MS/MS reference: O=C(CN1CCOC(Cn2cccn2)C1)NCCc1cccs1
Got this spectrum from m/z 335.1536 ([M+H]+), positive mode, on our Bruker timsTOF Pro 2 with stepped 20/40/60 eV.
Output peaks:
+++, 30-100%: 112.0764 / 180.1139 / 335.1542
++, 5-30%: 107.0611 / 111.0269 / 125.0719
+, 0-5%: 70.0656 / 72.0446 / 80.0498 / 81.0450 / 82.0657 / 84.0812 / 95.0612 / 137.0719 / 267.1161
